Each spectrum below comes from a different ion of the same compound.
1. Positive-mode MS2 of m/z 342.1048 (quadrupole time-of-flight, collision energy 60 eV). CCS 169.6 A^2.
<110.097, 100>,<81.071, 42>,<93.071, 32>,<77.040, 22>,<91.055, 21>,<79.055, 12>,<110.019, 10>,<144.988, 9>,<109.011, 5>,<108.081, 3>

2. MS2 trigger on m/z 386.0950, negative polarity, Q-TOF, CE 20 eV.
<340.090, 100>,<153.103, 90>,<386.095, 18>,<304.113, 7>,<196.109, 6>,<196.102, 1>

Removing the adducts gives 341.0975 from 342.1048 as [M+H]+, 341.0968 from 386.0950 as [M+HCOO]-.
Question: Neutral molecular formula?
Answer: C15H20ClN3O2S
Question: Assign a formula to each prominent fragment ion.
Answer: from the [M+H]+ precursor, 110.097 C7H12N+, 93.071 C7H9+, 91.055 C7H7+, 81.071 C6H9+, 77.040 C6H5+
Question: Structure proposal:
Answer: NC(=O)C12CCCC1CN(C(=O)NCCc1ccc(Cl)s1)C2
